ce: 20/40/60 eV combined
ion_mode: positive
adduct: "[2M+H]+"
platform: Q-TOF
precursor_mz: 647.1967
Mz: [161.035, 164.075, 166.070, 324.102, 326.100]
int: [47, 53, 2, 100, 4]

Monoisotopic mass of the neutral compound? 323.0940
Based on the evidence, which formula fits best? C14H17N3O4S
What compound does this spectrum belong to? 3-(furan-3-yl)-4-[3-(methanesulfonylmethyl)pyrrolidine-1-carbonyl]-1H-pyrazole
Write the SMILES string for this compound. CS(=O)(=O)CC1CCN(C(=O)c2c[nH]nc2-c2ccoc2)C1
